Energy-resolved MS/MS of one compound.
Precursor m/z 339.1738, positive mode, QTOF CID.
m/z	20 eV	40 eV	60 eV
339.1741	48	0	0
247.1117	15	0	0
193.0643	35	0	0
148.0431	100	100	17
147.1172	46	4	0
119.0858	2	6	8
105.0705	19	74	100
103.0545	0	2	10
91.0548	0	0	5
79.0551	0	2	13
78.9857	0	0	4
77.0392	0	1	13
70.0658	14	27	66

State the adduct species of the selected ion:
[M+H]+
Major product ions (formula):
247.1117 C10H19N2O3S+; 193.0643 C6H13N2O3S+; 148.0431 C5H10NO2S+; 147.1172 C11H15+; 79.0551 C6H7+; 77.0392 C6H5+; 70.0658 C4H8N+
Candidate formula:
C17H26N2O3S
Structure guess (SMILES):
Cc1ccc(C(C)(C)CNC(=O)C2CCCN2S(C)(=O)=O)cc1
